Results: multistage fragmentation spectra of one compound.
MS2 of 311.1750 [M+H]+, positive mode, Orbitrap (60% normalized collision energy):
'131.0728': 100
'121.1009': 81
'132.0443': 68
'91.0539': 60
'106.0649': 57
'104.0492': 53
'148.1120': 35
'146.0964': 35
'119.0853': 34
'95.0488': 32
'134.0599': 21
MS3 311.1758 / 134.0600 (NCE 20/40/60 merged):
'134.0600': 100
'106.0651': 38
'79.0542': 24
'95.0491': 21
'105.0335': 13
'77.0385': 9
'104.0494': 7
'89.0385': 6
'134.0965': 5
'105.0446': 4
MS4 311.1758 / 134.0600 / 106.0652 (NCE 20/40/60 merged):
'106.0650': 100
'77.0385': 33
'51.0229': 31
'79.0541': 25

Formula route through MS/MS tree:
C19H23N2O2+, minus C11H15NO gives C8H8NO+, minus CO gives C7H8N+
1. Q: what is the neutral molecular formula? C19H22N2O2
2. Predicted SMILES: COC(C(=O)NN=Cc1ccc(C)c(C)c1C)c1ccccc1
3. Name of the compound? 2-methoxy-2-phenyl-N'-(2,3,4-trimethylbenzylidene)acetohydrazide
